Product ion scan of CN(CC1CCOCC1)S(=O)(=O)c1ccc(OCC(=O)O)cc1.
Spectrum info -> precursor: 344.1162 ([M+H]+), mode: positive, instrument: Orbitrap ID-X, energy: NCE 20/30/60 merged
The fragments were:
intense, 30-100%:
99.0801 [C6H11O+]
moderate, 5-30%:
69.0695 [C5H9+], 81.0695 [C6H9+], 215.0007 [C8H7O5S+], 258.0439 [C10H12NO5S+]
faint, 0-5%:
108.0806 [C7H10N+], 245.0474
